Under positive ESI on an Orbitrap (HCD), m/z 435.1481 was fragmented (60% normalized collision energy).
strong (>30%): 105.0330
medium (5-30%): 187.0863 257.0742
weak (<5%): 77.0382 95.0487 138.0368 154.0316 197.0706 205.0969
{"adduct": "[M+H]+", "neutral_mass": "434.1413", "precursor_ion": "C23H23N4O3S+", "fragments": "257.0742 C14H13N2OS+, 205.0969 C11H13N2O2+, 105.0330 C7H5O+", "diagnostic_ions": "105.0330 = benzoyl; 77.0382 = phenyl", "formula": "C23H22N4O3S", "rdbe": "15", "groups": "amide, thioether, benzene ring, pyridine", "smiles": "O=C(CNC(=O)c1ccccc1)NCCSc1ccc(C(=O)Nc2ccccc2)cn1", "name": "N-PHENYL-6-({2-[2-(PHENYLFORMAMIDO)ACETAMIDO]ETHYL}SULFANYL)PYRIDINE-3-CARBOXAMIDE"}
